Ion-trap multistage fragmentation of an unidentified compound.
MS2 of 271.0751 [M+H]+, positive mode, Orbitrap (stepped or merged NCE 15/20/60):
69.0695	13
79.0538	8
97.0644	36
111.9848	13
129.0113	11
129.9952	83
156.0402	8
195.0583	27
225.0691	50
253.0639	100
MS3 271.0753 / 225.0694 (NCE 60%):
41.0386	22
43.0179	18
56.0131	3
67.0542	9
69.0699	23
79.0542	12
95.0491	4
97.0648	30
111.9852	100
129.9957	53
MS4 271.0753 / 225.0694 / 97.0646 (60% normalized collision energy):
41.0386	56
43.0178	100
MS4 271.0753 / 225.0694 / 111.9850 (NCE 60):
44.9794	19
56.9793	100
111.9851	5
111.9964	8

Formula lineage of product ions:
C11H15N2O4S+, minus CH2O2 gives C10H13N2O2S+, minus C4H4N2OS gives C6H9O+
C11H15N2O4S+, minus CH2O2 gives C10H13N2O2S+, minus C6H11NO gives C4H2NOS+
Give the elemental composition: C11H14N2O4S. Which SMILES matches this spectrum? O=C(NCC1(C(=O)O)CCOCC1)c1cscn1.
